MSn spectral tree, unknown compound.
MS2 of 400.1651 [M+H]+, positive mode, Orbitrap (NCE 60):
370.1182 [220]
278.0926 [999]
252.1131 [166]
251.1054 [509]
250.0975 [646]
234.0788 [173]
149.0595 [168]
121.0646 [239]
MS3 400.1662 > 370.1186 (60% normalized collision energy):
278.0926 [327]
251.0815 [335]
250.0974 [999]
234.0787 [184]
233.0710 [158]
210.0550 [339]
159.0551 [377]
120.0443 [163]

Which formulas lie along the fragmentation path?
C24H22N3O3+ -(C2H6)-> C22H16N3O3+
Formula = C24H21N3O3
Smiles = CCOc1ccccc1C(=O)Nc1cccc(-n2c(C)nc3ccccc3c2=O)c1
